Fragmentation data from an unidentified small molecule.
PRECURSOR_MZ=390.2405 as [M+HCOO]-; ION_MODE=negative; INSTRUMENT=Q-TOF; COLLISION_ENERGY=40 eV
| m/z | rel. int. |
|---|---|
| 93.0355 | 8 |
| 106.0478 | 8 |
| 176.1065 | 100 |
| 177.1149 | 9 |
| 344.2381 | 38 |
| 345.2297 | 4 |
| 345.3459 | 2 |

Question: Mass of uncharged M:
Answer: 345.2416
Question: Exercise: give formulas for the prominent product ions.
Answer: 176.1065 C11H14NO-; 93.0355 C6H5O-
Question: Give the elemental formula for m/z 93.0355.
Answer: C6H5O-
Question: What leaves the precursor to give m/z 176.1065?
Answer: C10H18N2O3
Question: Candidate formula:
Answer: C20H31N3O2
Question: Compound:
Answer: 1-(cyclopropylmethyl)-1-[(3-hydroxyphenyl)methyl]-3-[2-(2-methylpiperidin-1-yl)ethyl]urea
Question: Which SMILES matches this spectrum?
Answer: CC1CCCCN1CCNC(=O)N(Cc1cccc(O)c1)CC1CC1
